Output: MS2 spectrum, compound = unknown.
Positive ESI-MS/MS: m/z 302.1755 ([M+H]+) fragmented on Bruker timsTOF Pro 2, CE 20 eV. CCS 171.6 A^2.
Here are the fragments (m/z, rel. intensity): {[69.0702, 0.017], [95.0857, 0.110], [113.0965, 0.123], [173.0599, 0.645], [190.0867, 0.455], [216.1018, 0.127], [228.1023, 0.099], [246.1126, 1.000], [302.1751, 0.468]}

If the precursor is [M+H]+, then M = 302.1755 - 1.0073 = 301.1682 Da.
Considering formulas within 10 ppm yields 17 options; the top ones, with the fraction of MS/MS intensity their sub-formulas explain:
C9H25FN5O3P +1.1 ppm, 96%
C18H23NO3 +1.4 ppm, 100%
C8H21F2N7O3 +2.8 ppm, 96%
C13H24ClN5O +4.3 ppm, 100%
Parsimony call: C18H23NO3 (+1.4 ppm, RDBE 8) beats C13H24ClN5O, which covers the fragments equally but needs more heteroatom kinds.
Assign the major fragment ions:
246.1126 C14H16NO3+, loss of C4H8
228.1023 C14H14NO2+, loss of C4H10O
216.1018 C13H14NO2+, loss of C5H10O
190.0867 C11H12NO2+, loss of C7H12O
173.0599 C11H9O2+, loss of C7H15NO
113.0965 C7H13O+, loss of C11H11NO2
95.0857 C7H11+, loss of C11H13NO3
Substructure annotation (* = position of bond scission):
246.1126 *OCCC(*)NC(=O)c1oc2ccccc2c1CC
190.0867 *NC(=O)c1oc2ccccc2c1CC
173.0599 *C(=O)c1oc2ccccc2c1CC
113.0965 *C1CCOC(C)(C)C1
Hence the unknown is c1cccc2oc(C(=O)NC3CCOC(C)(C)C3)c(CC)c12, corresponding to C18H23NO3.
